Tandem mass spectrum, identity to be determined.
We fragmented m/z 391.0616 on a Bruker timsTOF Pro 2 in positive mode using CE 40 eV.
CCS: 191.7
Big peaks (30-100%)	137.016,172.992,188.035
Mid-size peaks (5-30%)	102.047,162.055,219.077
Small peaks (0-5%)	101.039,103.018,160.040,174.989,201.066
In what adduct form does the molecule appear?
[M+H]+
Molecular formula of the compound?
C19H16Cl2N2O3
What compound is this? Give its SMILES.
CC(c1ccc(Cl)cc1Cl)N(C)C(=O)c1ccc2c(c1)C(=O)N(C)C2=O
What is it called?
N-[1-(2,4-dichlorophenyl)ethyl]-N,2-dimethyl-1,3-dioxo-2,3-dihydro-1H-isoindole-5-carboxamide
